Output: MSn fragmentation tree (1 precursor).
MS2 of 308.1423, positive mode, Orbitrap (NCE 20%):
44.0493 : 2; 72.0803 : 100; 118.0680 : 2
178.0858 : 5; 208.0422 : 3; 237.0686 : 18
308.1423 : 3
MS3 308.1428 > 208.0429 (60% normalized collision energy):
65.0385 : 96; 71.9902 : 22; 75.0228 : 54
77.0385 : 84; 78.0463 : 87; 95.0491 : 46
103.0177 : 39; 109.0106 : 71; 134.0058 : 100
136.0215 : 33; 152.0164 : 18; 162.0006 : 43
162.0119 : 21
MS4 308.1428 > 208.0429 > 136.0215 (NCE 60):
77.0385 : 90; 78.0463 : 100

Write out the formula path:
C15H22N3O2S+ -(C5H12N2)-> C10H10NO2S+ -(C3H4O2)-> C7H6NS+
Adduct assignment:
[M+H]+
Molecular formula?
C15H21N3O2S
Putative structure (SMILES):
c1cc(N2CN(CCC)CNC2=S)ccc1C(=O)OCC
Exam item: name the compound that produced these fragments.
ethyl 4-(5-propyl-2-thioxo-1,3,5-triazinan-1-yl)benzoate
